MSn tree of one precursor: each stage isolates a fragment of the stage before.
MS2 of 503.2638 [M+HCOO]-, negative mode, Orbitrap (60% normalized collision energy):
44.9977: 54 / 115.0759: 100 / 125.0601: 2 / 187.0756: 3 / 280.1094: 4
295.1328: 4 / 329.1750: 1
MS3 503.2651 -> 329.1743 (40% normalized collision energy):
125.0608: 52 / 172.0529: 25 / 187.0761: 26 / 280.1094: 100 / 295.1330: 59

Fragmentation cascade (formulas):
C28H39O8- -(C8H14O4)-> C20H25O4-
So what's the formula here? C27H38O6. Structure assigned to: prednisolone tebutate. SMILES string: CC(C)(C)CC(=O)OCC(=O)C1(O)CCC2C3CCC4=CC(=O)C=CC4(C)C3C(O)CC21C.
